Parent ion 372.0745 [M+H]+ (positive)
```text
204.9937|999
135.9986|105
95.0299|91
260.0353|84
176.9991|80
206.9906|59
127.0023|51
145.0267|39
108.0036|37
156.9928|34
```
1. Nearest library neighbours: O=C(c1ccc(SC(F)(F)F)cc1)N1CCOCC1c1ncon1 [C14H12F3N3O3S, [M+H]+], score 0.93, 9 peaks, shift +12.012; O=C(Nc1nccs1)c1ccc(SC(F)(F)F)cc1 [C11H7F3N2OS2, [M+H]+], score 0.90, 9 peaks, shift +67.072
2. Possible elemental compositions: C14H12F3N5O2S (+2.3 ppm), C11H20Cl2N5O3P (-2.3 ppm), C18H17Cl2F2NO (+4.6 ppm), C18H13NO8 (+8.4 ppm); 146 CHNOPSFCl formulas within 10 ppm
3. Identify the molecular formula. C14H12F3N5O2S
4. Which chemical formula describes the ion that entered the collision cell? C14H13F3N5O2S+
5. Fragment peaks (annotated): 260.0353 C11H9F3NOS+; 204.9937 C8H4F3OS+; 176.9991 C7H4F3S+
6. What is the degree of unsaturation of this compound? 10
7. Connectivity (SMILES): NC(=O)c1cn(C2CN(C(=O)c3ccc(SC(F)(F)F)cc3)C2)nn1
8. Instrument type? Bruker timsTOF Pro 2
9. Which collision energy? 20/40/60 eV combined
10. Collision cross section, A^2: 189.4
